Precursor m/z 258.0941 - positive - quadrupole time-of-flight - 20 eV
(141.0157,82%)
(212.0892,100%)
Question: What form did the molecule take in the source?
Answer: [M+H]+
Question: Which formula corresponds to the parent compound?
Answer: C12H13F2NO3
Question: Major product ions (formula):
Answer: 212.0892 C11H12F2NO+; 141.0157 C7H3F2O+
Question: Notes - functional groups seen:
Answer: carboxylic acid, amide, benzene ring, aryl fluoride
Question: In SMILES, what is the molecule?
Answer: C(=O)(O)C(NC(=O)c1c(F)cccc1F)C(C)C
